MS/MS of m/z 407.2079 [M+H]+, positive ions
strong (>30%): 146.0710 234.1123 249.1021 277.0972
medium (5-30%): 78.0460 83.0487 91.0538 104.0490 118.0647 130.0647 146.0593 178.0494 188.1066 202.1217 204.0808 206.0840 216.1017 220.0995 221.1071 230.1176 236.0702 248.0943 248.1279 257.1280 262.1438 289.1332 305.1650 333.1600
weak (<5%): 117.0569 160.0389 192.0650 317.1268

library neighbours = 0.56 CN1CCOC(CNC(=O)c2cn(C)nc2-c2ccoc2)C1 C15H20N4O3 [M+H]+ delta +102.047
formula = C23H26N4O3
precursor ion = C23H27N4O3+
rdbe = 13
smiles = C(=O)(OCC)C1=C(C)NC2=C(C(=O)CC(C)(C)C2)C1c1cn(-c2ccccc2)nn1
instrument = Orbitrap ID-X
collision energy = NCE 60%
